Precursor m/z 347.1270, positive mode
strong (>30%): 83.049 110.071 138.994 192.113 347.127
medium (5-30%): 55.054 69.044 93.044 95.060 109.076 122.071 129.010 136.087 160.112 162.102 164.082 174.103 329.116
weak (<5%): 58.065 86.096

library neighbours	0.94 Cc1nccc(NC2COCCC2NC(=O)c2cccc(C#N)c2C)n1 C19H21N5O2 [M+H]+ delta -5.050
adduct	[M+H]+
candidate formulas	C17H19ClN4O2 (+0.2 ppm), C12H24FO8P (+1.3 ppm), C22H18O4 (-2.3 ppm), C15H23FN2O2S2 (+3.5 ppm), C15H23O7P (+4.6 ppm); 44 CHNOPSFCl formulas within 5 ppm
formula	C17H19ClN4O2
precursor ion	C17H20ClN4O2+
groups	amide; benzene ring; pyrimidine; aryl chloride
smiles	Cc1nccc(NC2COCCC2NC(=O)c2ccc(Cl)cc2)n1
instrument	Orbitrap ID-X
collision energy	NCE 20/45/60 merged
